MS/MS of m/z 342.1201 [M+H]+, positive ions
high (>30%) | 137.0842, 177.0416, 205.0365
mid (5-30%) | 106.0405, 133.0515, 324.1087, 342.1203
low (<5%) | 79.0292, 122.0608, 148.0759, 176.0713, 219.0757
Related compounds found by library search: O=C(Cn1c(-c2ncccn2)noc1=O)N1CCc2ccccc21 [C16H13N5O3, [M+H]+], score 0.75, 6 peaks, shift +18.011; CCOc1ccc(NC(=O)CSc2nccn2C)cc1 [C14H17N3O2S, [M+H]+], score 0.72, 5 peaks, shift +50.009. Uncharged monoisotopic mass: 341.1124. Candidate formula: C16H15N5O4. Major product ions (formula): 324.1087 C16H14N5O3+; 205.0365 C8H5N4O3+; 177.0416 C7H5N4O2+; 176.0713 C10H10NO2+; 133.0515 C6H5N4+; 122.0608 C7H8NO+; 79.0292 C4H3N2+. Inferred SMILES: COc1ccc(C)cc1NC(=O)Cn1c(-c2cnccn2)noc1=O. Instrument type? Bruker timsTOF Pro 2. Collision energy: 20 eV. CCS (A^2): 179.2.
